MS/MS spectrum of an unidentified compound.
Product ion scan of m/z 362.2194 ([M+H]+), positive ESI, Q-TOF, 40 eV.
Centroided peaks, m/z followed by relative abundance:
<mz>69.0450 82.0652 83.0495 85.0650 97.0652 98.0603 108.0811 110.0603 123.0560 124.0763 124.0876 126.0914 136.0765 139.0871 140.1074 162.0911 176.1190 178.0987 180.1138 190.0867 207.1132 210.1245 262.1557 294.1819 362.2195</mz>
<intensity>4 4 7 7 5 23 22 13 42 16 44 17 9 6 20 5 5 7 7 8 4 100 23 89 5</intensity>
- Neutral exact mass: 361.2114
- Formula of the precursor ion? C18H28N5O3+
- Assign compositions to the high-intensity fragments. 294.1819 C15H24N3O3+, 262.1557 C14H20N3O2+, 210.1245 C10H16N3O2+, 124.0876 C6H10N3+, 123.0560 C6H7N2O+
- Which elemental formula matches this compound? C18H27N5O3
- Total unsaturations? 8
- Detected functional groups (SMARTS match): methoxy; tertiary amine; piperidine; pyrazole
- Translate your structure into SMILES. COC1(c2nc(C3CCOCC3)no2)CCN(CCn2cccn2)CC1
- Name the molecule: 4-methoxy-4-[3-(oxan-4-yl)-1,2,4-oxadiazol-5-yl]-1-[2-(1H-pyrazol-1-yl)ethyl]piperidine
